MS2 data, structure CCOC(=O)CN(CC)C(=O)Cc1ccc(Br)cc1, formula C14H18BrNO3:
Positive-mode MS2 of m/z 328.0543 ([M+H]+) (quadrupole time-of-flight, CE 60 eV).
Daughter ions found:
major: [89.0391 [C7H5+] / 90.0465 [C7H6+] / 168.9653 [C7H6Br+]]
minor: [104.0718 [C4H10NO2+]]
